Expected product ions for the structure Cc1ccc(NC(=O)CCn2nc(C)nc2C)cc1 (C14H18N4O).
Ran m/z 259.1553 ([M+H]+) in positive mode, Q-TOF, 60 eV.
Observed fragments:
mz,intensity,formula
65.0384,12,
77.0384,75,C6H5+
79.0541,74,C6H7+
91.0544,93,C7H7+
93.0577,5,C6H7N+
98.0715,45,C4H8N3+
105.0704,3,
106.0654,100,C7H8N+
108.0807,2,C7H10N+
115.0546,4,
118.0652,11,C8H8N+
119.0726,11,C8H9N+
120.0805,6,C8H10N+
134.0976,4,C9H12N+
Ion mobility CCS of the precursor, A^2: 165.1
